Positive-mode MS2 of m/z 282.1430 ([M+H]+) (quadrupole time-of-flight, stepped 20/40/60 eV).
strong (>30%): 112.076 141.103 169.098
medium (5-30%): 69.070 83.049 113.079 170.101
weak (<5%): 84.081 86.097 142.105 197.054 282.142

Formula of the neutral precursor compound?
C11H18F3N3O2
Please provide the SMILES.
CC1CCN(C(=O)NCC(=O)N(C)CC(F)(F)F)C1
